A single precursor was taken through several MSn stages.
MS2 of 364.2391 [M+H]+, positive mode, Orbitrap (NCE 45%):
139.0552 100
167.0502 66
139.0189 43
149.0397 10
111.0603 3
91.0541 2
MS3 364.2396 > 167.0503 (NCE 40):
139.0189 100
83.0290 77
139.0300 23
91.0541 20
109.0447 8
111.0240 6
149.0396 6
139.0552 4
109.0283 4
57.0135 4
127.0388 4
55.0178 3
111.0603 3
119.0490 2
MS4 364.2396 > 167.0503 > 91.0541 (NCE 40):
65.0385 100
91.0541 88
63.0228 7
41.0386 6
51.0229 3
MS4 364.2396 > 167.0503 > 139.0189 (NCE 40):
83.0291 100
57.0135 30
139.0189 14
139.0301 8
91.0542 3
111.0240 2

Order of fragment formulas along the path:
C20H31FN3O2+ -(C11H23N3)-> C9H8FO2+ -(C2HFO2)-> C7H7+
C20H31FN3O2+ -(C11H23N3)-> C9H8FO2+ -(C2H4)-> C7H4FO2+
formula	C20H30FN3O2
smiles	CCOc1c(F)cccc1C(=O)N1CCC(CN2CCN(C)CC2)CC1
